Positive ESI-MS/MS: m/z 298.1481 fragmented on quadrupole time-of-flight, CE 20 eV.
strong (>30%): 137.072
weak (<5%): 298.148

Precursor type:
[M+H]+
Which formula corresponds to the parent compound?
C13H17F2N5O
Fragment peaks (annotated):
137.072 C7H9N2O+
Functional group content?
amide, imidazole, pyrazole
Proposed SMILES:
Cc1nn(C)c(C)c1C(=O)N(C)Cc1nccn1C(F)F
